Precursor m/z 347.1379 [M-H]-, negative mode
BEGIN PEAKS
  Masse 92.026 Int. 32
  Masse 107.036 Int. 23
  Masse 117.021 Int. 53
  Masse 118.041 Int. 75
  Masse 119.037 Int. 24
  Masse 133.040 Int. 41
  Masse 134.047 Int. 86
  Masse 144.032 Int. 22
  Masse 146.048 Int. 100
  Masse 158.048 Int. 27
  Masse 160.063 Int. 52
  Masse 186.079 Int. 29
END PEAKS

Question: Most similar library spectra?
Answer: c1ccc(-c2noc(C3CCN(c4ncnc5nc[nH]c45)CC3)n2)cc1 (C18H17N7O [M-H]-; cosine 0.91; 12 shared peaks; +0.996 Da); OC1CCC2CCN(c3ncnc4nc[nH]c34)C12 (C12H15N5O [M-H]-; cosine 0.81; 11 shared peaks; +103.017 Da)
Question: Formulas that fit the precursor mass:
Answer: C17H16N8O (+1.3 ppm), C13H24ClF3N2O3 (+7.0 ppm), C12H24F3N2O4P (+7.5 ppm), C18H21FN2O4 (-9.6 ppm); 67 CHNOPSFCl formulas within 10 ppm
Question: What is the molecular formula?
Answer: C17H16N8O
Question: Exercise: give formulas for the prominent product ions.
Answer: 160.063 C7H6N5-, 146.048 C6H4N5-, 134.047 C5H4N5-, 118.041 C6H4N3-, 117.021 C5HN4-
Question: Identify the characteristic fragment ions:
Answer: 134.047 = deprotonated adenine
Question: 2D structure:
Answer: c1ccc(-c2noc(C3CCN(c4ncnc5nc[nH]c45)CC3)n2)nc1
Question: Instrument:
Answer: Bruker timsTOF Pro 2
Question: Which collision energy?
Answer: 60 eV
Question: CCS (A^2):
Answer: 192.6
